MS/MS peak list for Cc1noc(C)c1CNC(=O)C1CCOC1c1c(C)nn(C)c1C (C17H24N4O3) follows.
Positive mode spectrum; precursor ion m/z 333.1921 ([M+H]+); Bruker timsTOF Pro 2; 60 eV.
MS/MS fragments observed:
mass/charge	rel_int %	assignment
111.093	100	C6H11N2+
110.061	75	C6H8NO+
137.108	58	C8H13N2+
123.092	44	C7H11N2+
135.092	38	C8H11N2+
139.088	36	C7H11N2O+
68.051	32	C4H6N+
149.108	28	C9H13N2+
109.077	20	C6H9N2+
82.066	17	C5H8N+
137.072	15	C7H9N2O+
147.093	15	C9H11N2+
CCS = 169.6
